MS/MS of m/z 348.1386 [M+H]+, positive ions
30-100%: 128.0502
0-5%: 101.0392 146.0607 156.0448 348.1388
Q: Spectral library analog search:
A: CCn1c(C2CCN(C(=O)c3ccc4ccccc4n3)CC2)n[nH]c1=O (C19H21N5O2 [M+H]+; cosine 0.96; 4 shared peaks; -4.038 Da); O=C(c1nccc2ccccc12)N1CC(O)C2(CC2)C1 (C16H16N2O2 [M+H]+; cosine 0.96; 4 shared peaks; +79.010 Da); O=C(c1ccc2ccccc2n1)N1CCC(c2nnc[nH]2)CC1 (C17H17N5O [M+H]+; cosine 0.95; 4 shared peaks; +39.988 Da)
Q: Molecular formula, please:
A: C17H21N3O3S
Q: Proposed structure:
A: N(CC1CCCN(C(=O)c2nccc3ccccc23)C1)S(C)(=O)=O
Q: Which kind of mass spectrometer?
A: Bruker timsTOF Pro 2
Q: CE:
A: 40 eV
Q: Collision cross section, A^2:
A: 174.9
